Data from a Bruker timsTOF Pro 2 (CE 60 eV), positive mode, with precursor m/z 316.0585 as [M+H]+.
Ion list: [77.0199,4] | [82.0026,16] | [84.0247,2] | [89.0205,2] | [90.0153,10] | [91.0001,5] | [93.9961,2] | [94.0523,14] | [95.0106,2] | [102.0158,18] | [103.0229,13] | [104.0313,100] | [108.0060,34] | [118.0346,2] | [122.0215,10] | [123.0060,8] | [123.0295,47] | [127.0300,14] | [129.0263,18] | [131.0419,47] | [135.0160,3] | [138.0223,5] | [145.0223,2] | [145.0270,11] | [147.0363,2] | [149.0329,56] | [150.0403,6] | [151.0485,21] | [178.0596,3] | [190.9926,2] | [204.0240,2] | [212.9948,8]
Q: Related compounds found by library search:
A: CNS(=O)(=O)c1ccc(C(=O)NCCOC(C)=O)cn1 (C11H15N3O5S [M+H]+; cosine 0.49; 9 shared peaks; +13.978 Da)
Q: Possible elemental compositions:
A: C9H12F3N3O4S (+3.7 ppm), C9H13ClF3N5S (-6.4 ppm), C9H16Cl2FN5S (+7.9 ppm), C16H14NO2PS (+9.3 ppm), C12H6F5N5 (-9.9 ppm); 74 CHNOPSFCl formulas within 10 ppm
Q: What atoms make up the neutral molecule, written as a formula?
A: C9H12F3N3O4S
Q: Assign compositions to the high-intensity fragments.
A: 212.9948 C5H4F3N2O2S+, 151.0485 C5H6F3N2+, 149.0329 C5H4F3N2+, 138.0223 C3H8NO3S+, 135.0160 C4H2F3N2+, 131.0419 C5H5F2N2+, 129.0263 C5H3F2N2+
Q: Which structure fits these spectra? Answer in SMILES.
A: S(=O)(=O)(c1c(C(F)(F)F)cnn1C)N(C)C(C)C(=O)O
Q: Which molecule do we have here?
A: 2-[N-methyl-1-methyl-4-(trifluoromethyl)-1H-pyrazole-5-sulfonamido]propanoic acid
